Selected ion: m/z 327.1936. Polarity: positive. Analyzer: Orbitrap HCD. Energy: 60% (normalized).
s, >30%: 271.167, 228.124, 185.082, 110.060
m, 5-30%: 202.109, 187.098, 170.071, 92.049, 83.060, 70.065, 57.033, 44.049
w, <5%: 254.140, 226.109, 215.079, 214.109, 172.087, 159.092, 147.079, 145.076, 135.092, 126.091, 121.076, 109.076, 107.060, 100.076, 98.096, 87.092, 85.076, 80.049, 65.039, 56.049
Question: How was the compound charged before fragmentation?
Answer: [M+H]+
Question: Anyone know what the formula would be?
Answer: C17H22N6O
Question: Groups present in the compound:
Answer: amide; aniline nitrogen; pyridine; piperazine
Question: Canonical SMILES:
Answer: CCC(=O)N1CCN(c2ccc(Nc3cccc(C)n3)nn2)CC1
